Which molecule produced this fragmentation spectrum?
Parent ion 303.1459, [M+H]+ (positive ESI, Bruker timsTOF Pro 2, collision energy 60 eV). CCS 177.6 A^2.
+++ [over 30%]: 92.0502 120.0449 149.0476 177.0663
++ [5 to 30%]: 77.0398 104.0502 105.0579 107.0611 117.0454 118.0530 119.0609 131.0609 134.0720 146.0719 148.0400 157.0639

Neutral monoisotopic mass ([M+H]+): 303.1459 - 1.0073 = 302.1386 Da
10 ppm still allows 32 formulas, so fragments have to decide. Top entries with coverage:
C12H19FN4O4 -1.4 ppm, 78%
C15H18N4O3 +2.4 ppm, 98%
C10H19ClN8O +5.3 ppm, 86%
C9H19N8O2P +5.8 ppm, 100%
Rather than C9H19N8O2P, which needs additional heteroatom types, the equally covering C15H18N4O3 is selected (+2.4 ppm, RDBE 9).
Given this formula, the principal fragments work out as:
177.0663 C9H9N2O2+, loss of C6H10N2O
148.0400 C8H6NO2+, loss of C7H13N3O
120.0449 C7H6NO+, loss of C8H13N3O2
119.0609 C7H7N2+, loss of C8H12N2O3
92.0502 C6H6N+, loss of C9H13N3O3
Bond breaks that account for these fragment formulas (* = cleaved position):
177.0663 *CNc1ccc2oc(=O)n(C)c2c1
148.0400 *c1ccc2oc(=O)n(C)c2c1
Identified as CC(C)Cc1nc(CNc2ccc3oc(=O)n(C)c3c2)no1 (molecular formula C15H18N4O3).
